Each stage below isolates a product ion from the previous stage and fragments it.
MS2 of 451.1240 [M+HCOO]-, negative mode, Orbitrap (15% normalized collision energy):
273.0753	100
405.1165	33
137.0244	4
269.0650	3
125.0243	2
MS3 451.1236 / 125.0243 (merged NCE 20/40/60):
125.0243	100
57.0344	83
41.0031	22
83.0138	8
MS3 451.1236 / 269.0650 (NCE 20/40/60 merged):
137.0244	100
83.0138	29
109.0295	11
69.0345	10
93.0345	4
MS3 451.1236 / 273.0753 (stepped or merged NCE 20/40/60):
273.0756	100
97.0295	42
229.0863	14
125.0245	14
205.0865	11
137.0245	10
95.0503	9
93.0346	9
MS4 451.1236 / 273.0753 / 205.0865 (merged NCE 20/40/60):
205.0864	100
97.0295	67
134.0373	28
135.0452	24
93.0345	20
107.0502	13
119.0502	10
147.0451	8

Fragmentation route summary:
C21H23O11-, minus C15H18O8 gives C6H5O3-
C21H23O11-, minus C9H10O4 gives C12H13O7-
C21H23O11-, minus C6H10O6 gives C15H13O5-, minus C3O2 gives C12H13O3-
- Assigned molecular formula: C20H22O9
- What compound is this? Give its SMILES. OCC1OC(Oc2cc(O)c3c(c2)OC(c2ccc(O)cc2)C(O)C3)C(O)C1O
- Compound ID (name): 7-[3,4-dihydroxy-5-(hydroxymethyl)oxolan-2-yl]oxy-2-(4-hydroxyphenyl)-3,4-dihydro-2H-chromene-3,5-diol
